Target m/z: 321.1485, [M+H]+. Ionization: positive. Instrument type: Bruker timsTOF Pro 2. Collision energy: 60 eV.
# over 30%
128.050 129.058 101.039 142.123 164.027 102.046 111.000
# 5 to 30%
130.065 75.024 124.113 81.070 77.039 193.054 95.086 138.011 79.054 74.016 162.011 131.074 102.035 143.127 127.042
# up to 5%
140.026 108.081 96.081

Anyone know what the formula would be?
C16H21ClN4O
SMILES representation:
Clc1ccc(-n2cc(CN3CCCC(CCO)C3)nn2)cc1
Which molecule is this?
2-(1-{[1-(4-chlorophenyl)-1H-1,2,3-triazol-4-yl]methyl}piperidin-3-yl)ethan-1-ol
